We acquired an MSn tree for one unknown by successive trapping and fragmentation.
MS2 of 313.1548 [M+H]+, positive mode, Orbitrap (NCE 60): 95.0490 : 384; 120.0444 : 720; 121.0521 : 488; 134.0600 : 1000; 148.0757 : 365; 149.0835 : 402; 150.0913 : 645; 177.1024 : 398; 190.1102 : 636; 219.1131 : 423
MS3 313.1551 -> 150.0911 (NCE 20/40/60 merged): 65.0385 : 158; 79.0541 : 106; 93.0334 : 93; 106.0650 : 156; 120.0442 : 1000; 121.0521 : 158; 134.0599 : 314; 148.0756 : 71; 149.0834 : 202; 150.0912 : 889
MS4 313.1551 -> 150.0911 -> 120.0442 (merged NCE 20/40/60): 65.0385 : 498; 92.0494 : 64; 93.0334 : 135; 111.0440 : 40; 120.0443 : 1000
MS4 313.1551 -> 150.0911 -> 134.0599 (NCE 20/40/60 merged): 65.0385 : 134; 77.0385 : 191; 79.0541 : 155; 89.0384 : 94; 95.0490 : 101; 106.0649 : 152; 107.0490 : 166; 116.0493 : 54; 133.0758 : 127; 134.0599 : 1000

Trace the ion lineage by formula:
C18H21N2O3+ -(C9H9NO2)-> C9H12NO+ -(C2H6)-> C7H6NO+
C18H21N2O3+ -(C9H9NO2)-> C9H12NO+ -(CH4)-> C8H8NO+
So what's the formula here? C18H20N2O3
Compound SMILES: COc1ccccc1N1CCN(C(=O)Oc2ccccc2)CC1
